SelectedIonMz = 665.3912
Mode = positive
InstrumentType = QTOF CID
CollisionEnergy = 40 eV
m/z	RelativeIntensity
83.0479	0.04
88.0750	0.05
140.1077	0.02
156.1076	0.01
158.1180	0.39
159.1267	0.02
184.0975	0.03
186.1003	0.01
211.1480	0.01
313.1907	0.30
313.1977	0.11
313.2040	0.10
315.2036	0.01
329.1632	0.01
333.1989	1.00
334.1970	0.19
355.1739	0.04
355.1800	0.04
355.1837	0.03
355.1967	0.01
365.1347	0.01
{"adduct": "[2M+H]+", "neutral_mass": "332.1911", "formula": "C16H26F2N2O3", "fragments": "333.1989 C16H27F2N2O3+; 158.1180 C8H16NO2+; 88.0750 C4H10NO+", "smiles": "CC1CN(C(=O)NCC2CCC(F)(F)CC2)CC2(CCOC2)O1"}
